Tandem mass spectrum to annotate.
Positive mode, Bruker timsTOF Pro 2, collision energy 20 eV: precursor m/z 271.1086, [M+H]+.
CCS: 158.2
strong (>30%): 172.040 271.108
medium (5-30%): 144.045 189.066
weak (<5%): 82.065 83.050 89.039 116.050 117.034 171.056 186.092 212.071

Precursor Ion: C15H15N2O3+
Formula: C15H14N2O3
Smiles: O=C(c1ocnc1-c1ccccc1)N1C2COCC1C2
